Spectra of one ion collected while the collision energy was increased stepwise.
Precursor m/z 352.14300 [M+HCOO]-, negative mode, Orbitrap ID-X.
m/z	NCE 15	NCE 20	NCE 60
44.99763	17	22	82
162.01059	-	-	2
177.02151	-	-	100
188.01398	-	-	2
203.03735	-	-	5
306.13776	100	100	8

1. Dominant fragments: 306.13776 C16H21ClN3O-
2. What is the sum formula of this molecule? C16H22ClN3O
3. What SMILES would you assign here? CC(CCCNCCO)Nc1ccnc2cc(Cl)ccc12
4. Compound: Cletoquine
